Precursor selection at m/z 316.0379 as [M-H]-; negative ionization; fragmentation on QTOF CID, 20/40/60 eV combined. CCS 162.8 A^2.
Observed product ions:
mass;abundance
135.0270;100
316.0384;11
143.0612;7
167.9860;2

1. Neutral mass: 317.0446
2. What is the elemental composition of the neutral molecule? C12H10F3N3O2S
3. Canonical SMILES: c1ccccc1CC(Nc1nc(C(F)(F)F)ns1)C(=O)O
4. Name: (2S)-3-phenyl-2-{[3-(trifluoromethyl)-1,2,4-thiadiazol-5-yl]amino}propanoic acid
